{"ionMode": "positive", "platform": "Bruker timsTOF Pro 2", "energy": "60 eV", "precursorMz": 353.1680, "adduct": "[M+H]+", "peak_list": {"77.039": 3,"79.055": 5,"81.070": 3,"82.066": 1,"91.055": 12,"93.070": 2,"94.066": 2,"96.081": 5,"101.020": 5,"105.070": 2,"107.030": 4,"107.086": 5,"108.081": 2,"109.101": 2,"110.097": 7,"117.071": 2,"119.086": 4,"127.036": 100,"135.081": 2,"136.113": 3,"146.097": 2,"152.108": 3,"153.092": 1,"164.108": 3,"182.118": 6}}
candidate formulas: C18H22F2N2O3 (+2.5 ppm), C16H24F4N2S (+3.1 ppm), C18H22F6 (-5.2 ppm); 56 CHNOPSFCl formulas within 10 ppm
formula: C18H22F2N2O3
precursor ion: C18H23F2N2O3+
fragments: 127.036 C7H5F2+; 110.097 C7H12N+; 107.086 C8H11+; 107.030 C7H4F+; 96.081 C6H10N+
diagnostic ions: 77.039 = phenyl
rdbe: 8
name: (2R,3S)-2-{1-[2-(2,4-difluorophenyl)acetyl]piperidin-4-yl}oxolane-3-carboxamide
smiles: C(C(=O)N1CCC(C2OCCC2C(N)=O)CC1)c1ccc(F)cc1F
